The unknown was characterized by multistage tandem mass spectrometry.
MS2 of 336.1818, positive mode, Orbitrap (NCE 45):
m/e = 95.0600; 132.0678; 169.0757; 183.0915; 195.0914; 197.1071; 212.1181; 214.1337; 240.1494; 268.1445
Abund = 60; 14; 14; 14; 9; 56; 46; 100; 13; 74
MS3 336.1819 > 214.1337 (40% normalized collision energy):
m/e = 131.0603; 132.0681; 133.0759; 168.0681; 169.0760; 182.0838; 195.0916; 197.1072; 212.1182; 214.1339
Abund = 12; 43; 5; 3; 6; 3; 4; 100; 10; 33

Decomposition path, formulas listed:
C19H22N5O+ -(C6H6N2O)-> C13H16N3+
{"adduct": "[M+H]+", "formula": "C19H21N5O", "smiles": "CC(C(=O)N1CCC(c2ccc3cccnc3n2)CC1)n1cccn1"}
